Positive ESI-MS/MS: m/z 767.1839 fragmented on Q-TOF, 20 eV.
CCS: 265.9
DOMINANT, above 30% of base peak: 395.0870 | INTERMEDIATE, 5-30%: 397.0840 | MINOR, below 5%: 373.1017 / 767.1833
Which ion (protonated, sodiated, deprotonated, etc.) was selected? [2M+Na]+. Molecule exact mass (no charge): 372.0966. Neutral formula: C19H20N2O2S2. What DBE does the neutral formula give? 11.
